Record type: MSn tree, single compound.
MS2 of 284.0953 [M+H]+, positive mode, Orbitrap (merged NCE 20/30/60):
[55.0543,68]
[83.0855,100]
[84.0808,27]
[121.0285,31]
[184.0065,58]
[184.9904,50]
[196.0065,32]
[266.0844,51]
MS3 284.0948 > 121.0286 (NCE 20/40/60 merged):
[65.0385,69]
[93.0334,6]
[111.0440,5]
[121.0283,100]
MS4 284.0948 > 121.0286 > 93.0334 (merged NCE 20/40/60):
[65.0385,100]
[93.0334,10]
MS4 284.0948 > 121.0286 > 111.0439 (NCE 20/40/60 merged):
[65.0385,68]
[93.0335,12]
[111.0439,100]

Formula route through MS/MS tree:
C13H18NO4S+ -(C6H13NO2S)-> C7H5O2+ -(CO)-> C6H5O+
Question: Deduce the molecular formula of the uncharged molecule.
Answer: C13H17NO4S
Question: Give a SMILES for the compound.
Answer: CC1CCCCN1S(=O)(=O)c1ccccc1C(=O)O
